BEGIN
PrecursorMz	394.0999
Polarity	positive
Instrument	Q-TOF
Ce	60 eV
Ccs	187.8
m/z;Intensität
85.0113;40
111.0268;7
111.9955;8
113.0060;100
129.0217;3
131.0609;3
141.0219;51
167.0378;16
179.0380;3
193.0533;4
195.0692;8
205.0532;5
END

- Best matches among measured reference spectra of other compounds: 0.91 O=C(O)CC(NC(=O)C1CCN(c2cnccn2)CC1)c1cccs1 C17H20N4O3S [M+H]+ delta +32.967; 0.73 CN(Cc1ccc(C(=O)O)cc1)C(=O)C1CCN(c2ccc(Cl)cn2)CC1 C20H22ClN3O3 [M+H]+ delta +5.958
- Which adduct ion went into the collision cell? [M+H]+
- Assigned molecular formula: C18H20ClN3O3S
- Which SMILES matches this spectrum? O=C(O)CC(NC(=O)C1CCN(c2ccc(Cl)cn2)CC1)c1cccs1
